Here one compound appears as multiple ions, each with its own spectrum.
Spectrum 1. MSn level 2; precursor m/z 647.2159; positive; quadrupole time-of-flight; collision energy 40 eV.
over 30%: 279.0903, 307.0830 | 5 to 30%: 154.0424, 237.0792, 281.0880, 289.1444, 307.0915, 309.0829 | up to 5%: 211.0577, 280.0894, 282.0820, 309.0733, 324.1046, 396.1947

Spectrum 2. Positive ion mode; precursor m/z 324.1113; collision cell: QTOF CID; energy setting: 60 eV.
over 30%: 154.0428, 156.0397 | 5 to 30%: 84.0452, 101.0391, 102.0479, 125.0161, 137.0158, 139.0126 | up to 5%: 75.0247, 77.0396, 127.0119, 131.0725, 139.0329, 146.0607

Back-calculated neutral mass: 323.1043 from 647.2159 as [2M+H]+, 323.1040 from 324.1113 as [M+H]+.
{"formula": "C15H18ClN3O3", "fragments": "from the [2M+H]+ precursor, 279.0903 C14H16ClN2O2+, 237.0792 C12H14ClN2O+, 154.0424 C8H9ClN+", "smiles": "c1c(Cl)cccc1C(C)(NC(=O)C1CN(C(C)=O)C1)C(N)=O"}
